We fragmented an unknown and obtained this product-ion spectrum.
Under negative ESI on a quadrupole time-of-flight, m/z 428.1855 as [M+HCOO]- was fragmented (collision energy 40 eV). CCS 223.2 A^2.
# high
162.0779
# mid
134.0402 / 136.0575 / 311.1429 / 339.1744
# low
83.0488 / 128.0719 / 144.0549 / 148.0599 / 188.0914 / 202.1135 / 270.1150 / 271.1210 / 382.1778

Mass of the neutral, [M+HCOO]- basis: 428.1855 - 44.9982 = 383.1873 Da
Elemental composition C19H22FN7O (+0.8 ppm, RDBE 12), picked from 66 formulas within 10 ppm.
Product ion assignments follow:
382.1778 C19H21FN7O-, loss of formic acid from the adduct (CH2O2)
339.1744 C18H20FN6-, loss of C2H3NO3
311.1429 C16H16FN6-, loss of C4H7NO3
162.0779 C7H8N5-, loss of C13H15FN2O3
136.0575 C8H7FN-, loss of C12H16N6O3
134.0402 C8H5FN-, loss of C12H18N6O3
Note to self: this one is Cc1nc(N2CCN(C(C(N)=O)c3ccc(F)cc3)CC2)c2cnn(C)c2n1, C19H22FN7O.
